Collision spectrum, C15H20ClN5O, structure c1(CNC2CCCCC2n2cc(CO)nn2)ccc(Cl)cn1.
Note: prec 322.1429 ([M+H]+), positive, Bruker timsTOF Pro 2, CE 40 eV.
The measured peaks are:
Mz:79.055 relInt:96 label:C6H7+
Mz:81.071 relInt:122 label:C6H9+
Mz:82.066 relInt:149 label:C5H8N+
Mz:90.035 relInt:80 label:C6H4N+
Mz:96.081 relInt:263 label:C6H10N+
Mz:97.089 relInt:285 label:C6H11N+
Mz:126.011 relInt:1000 label:C6H5ClN+
Mz:134.097 relInt:84
Mz:206.073 relInt:119 label:C12H13ClN+
Mz:223.100 relInt:177 label:C12H16ClN2+
Ion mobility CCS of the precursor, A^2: 178.5
